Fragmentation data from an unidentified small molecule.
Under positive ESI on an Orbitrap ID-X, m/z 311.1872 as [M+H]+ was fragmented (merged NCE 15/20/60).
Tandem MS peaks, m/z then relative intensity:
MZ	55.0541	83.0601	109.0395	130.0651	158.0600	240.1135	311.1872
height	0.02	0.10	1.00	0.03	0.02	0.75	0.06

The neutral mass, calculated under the [M+H]+ assumption, is 311.1872 - 1.0073 = 310.1799 Da.
For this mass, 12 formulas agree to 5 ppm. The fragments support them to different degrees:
C18H22N4O +1.8 ppm, 100%
C15H23FN4O2 -1.9 ppm, 60%
C16H27N2O2P -3.5 ppm, 60%
C17H27ClN2O -4.1 ppm, 59%
best_formula=C18H22N4O ppm_error=+1.8 rdbe=10
The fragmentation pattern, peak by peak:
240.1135 C14H14N3O+, loss of C4H9N
130.0651 C9H8N+, loss of C9H15N3O
109.0395 C5H5N2O+, loss of C13H18N2
83.0601 C4H7N2+, loss of C14H16N2O
Q: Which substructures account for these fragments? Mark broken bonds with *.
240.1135 *C1CC1c1ccc(NC(=O)c2cnn(C)c2)cc1
109.0395 *C(=O)c1cnn(C)c1
83.0601 *c1cnn(C)c1
Taken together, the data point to C(NC1CC1c1ccc(NC(=O)c2cnn(C)c2)cc1)C1CC1 (C18H22N4O).
Stereochemistry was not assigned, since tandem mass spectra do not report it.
